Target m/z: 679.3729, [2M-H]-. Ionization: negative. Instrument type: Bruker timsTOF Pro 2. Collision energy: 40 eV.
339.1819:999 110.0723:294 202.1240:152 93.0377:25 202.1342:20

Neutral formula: C19H24N4O2
Label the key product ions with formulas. 339.1819 C19H23N4O2-, 202.1240 C13H16NO-, 110.0723 C5H8N3-
Predicted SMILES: Cc1cc(NC(=O)NC2CC3(CCCC3)Oc3ccccc32)n(C)n1
